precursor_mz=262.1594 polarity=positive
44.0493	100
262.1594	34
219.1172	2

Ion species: [M+H]+. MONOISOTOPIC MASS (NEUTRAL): 261.1517. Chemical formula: C19H19N. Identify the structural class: Benzenoids / Dibenzocycloheptenes. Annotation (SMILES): c1cccc2c1Cc1ccccc1C1=C2CCN(C)C1. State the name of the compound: Setiptiline. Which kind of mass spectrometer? Orbitrap ID-X. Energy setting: NCE 20.
